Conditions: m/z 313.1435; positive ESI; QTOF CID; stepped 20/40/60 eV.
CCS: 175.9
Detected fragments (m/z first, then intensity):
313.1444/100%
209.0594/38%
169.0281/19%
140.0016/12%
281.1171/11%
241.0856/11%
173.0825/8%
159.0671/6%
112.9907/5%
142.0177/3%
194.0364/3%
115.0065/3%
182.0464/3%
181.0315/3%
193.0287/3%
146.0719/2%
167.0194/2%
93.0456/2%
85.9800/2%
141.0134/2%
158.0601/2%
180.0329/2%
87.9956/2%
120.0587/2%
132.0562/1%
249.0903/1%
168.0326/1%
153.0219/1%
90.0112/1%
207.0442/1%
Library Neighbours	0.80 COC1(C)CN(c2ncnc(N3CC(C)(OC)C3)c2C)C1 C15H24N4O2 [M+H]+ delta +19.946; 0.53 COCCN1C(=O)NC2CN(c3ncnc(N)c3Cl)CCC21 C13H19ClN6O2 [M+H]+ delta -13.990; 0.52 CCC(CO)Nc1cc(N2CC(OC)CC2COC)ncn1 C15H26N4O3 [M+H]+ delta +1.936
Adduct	[M+H]+
Candidate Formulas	C9H18F2N6O4 (+1.5 ppm), C14H21ClN4O2 (+2.9 ppm), C13H21N4O3P (+3.5 ppm), C14H20F4O3 (+4.4 ppm); 40 CHNOPSFCl formulas within 10 ppm
Formula	C14H21ClN4O2
Neutral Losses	CH4O (methanol) to 281.1171
Smiles	C1N(c2ncc(Cl)c(N3CC(C)(OC)C3)n2)CC1(C)OC
